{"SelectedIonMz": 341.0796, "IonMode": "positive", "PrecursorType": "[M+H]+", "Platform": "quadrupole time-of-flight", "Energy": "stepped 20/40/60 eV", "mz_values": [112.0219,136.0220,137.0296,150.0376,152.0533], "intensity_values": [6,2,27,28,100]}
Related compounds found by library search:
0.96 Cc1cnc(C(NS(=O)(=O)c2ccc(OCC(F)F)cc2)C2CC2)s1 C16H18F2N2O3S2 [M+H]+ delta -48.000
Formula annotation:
C15H17FN2O2S2
Assign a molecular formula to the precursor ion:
C15H18FN2O2S2+
Give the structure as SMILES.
Cc1cnc(C(NS(=O)(=O)c2c(C)cccc2F)C2CC2)s1
